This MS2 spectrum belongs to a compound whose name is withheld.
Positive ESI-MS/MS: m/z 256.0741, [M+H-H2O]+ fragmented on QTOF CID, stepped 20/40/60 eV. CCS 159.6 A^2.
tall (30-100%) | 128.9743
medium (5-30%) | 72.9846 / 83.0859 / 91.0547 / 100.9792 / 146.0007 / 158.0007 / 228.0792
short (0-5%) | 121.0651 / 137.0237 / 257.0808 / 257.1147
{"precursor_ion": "C12H15ClNO3+", "neutral_losses": "CO (carbon monoxide) to 228.0792", "formula": "C12H16ClNO4", "name": "2-{[(5-chlorofuran-2-yl)formamido]methyl}-2-ethylbutanoic acid", "smiles": "CCC(CC)(CNC(=O)c1ccc(Cl)o1)C(=O)O"}
